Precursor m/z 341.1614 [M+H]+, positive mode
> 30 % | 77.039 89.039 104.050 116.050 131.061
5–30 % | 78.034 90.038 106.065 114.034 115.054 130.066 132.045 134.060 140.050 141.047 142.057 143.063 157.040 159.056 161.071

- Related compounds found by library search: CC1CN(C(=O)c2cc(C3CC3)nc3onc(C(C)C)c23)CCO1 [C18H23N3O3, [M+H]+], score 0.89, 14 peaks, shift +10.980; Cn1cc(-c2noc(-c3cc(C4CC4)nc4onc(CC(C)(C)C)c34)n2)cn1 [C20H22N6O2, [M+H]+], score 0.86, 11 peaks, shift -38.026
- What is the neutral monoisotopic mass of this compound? 340.1535
- Determine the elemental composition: C18H20N4O3
- Fragment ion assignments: 159.056 C9H7N2O+; 141.047 C9H5N2+; 131.061 C8H7N2+
- Structure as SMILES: Cc1noc(C)c1NC(=O)c1cc(C2CC2)nc2onc(C(C)C)c12
- MS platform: Bruker timsTOF Pro 2
- Collision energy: 60 eV
- Collision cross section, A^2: 178.9
